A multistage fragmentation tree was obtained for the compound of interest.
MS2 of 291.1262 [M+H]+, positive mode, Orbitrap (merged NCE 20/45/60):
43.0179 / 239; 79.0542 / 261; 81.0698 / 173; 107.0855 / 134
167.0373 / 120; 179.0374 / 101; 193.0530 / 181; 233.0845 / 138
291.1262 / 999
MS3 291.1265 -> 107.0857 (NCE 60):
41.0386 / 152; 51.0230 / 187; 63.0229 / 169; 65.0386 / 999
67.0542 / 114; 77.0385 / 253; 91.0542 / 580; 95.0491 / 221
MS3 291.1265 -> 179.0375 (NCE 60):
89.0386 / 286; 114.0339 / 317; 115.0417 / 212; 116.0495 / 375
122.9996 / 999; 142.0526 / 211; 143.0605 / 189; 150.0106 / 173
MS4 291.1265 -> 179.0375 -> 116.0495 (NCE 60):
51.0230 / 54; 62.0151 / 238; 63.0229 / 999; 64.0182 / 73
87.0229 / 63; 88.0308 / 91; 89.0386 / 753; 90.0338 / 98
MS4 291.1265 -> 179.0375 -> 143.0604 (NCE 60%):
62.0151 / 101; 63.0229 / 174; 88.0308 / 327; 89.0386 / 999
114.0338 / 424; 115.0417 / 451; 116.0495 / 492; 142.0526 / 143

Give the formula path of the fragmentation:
C16H20ClN2O+ -(C8H9ClN2O)-> C8H11+
C16H20ClN2O+ -(C7H12O)-> C9H8ClN2+ -(CH2ClN)-> C8H6N+
C16H20ClN2O+ -(C7H12O)-> C9H8ClN2+ -(ClH)-> C9H7N2+
Q: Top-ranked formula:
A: C16H19ClN2O
Q: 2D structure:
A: Cc1c(N2C3CCC2CC(C)(O)C3)ccc(C#N)c1Cl
